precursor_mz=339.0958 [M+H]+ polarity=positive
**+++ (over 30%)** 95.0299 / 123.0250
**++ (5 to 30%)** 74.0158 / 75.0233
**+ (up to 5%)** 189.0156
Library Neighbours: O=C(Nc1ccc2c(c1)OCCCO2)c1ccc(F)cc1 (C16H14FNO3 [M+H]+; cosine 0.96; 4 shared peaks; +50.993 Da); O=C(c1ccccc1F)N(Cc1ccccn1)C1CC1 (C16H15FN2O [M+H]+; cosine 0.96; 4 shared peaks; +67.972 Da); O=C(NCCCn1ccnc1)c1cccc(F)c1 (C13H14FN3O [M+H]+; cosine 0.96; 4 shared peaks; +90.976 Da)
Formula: C16H13F3N2O3
Fragments: 189.0156 C8H4F3O2+; 75.0233 C6H3+
Smiles: CC1CN(C(=O)c2ccccc2OC(F)(F)F)c2cccnc2O1
Instrument: Bruker timsTOF Pro 2
Collision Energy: 60 eV
Ccs: 167.1
